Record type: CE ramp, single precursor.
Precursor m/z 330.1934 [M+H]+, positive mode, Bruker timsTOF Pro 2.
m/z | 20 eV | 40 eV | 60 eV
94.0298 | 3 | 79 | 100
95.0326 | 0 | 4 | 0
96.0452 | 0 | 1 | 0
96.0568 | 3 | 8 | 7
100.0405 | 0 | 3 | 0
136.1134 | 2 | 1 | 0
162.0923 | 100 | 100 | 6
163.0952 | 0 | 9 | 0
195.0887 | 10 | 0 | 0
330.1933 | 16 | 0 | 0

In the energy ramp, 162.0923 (C10H12NO+) starts as the base peak and 94.0298 (C5H4NO+) ends as it.
- Fragment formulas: 195.0887 C8H11N4O2+; 162.0923 C10H12NO+; 94.0298 C5H4NO+
- Predicted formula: C17H23N5O2
- Proper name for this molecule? 5-[(2S,4R)-1-(1-cyclopentyl-1H-pyrrole-2-carbonyl)-4-methoxypyrrolidin-2-yl]-1H-1,2,4-triazole
- Best-matching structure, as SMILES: COC1CC(c2ncn[nH]2)N(C(=O)c2cccn2C2CCCC2)C1
